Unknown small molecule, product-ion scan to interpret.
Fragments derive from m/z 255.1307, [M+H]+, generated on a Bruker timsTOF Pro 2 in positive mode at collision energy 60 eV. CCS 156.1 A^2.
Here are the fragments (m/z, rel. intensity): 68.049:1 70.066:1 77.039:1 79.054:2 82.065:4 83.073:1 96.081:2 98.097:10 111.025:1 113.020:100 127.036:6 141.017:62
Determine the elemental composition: C13H16F2N2O. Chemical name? 2,5-difluoro-N-(4-methylpiperidin-3-yl)benzamide. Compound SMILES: CC1CCNCC1NC(=O)c1cc(F)ccc1F.
